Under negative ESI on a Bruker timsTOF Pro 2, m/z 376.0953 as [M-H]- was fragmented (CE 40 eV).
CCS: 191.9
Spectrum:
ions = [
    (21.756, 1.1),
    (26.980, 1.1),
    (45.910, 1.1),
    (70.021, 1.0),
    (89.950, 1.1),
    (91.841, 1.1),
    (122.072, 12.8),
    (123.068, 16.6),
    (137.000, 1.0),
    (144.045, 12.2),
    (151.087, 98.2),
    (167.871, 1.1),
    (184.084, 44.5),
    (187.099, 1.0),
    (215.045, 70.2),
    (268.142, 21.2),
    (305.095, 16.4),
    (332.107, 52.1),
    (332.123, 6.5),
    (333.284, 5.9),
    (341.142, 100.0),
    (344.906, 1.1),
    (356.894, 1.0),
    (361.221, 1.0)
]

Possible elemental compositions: C9H18ClF2N7O5 (-0.1 ppm), C15H21FNO7P (-3.7 ppm), C17H19N3O5S (-5.2 ppm); 127 CHNOPSFCl formulas within 10 ppm
Write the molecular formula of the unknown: C17H19N3O5S
Formula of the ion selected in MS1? C17H18N3O5S-
Enter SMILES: O=C(O)c1cccc2c1N(S(=O)(=O)c1cnn(C3CCOCC3)c1)CC2
